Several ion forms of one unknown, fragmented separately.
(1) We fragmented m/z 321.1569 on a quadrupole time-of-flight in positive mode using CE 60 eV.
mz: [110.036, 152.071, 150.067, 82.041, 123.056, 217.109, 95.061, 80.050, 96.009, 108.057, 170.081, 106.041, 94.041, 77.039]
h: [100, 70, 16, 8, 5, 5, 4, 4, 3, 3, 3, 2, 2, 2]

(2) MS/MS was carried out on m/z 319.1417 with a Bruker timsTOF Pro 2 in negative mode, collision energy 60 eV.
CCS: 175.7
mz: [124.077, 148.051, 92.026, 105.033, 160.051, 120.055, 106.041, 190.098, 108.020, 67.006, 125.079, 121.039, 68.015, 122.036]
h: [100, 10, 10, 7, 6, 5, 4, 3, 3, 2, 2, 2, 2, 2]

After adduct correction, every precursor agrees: 320.1496 from 321.1569 as [M+H]+, 320.1490 from 319.1417 as [M-H]-.
Q: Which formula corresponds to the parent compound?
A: C15H20N4O4
Q: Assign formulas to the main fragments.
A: from the [M+H]+ precursor, 152.071 C8H10NO2+; 150.067 C7H8N3O+; 123.056 C6H7N2O+; 110.036 C4H4N3O+; 82.041 C3H4N3+
Q: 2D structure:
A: CC(C)(C)c1cc(C(=O)Nc2cnn(C(C)(C)C(=O)O)c2)no1
